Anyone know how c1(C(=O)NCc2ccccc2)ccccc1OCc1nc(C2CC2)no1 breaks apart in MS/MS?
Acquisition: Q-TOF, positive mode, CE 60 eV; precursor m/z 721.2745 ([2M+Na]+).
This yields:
S over 30% | 372.1318
M 5 to 30% | 265.0592
